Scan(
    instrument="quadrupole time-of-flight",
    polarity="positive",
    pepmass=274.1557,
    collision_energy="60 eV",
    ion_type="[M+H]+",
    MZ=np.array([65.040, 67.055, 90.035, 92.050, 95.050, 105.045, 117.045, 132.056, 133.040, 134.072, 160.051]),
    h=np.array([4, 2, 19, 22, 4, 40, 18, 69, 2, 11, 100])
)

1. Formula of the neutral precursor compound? C15H19N3O2
2. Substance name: N-(1H-1,3-benzodiazol-2-yl)-1-ethoxycyclopentane-1-carboxamide
3. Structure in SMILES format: CCOC1(C(=O)Nc2nc3ccccc3[nH]2)CCCC1
